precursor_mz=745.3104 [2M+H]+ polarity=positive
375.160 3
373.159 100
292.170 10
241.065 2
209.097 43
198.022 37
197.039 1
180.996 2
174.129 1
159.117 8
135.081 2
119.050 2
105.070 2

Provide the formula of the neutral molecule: C20H24N2O3S
Major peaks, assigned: 292.170 C20H22NO+; 198.022 C8H8NO3S+; 159.117 C12H15+
Unsaturation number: 10
What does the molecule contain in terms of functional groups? amide, sulfonamide, benzene ring, pyrrolidine
Translate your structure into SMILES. c1(S(N)(=O)=O)ccc(C)cc1C(=O)N1CC(c2ccc(C)cc2)CC1C
Instrument: Bruker timsTOF Pro 2
Collision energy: 60 eV
CCS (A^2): 279.4
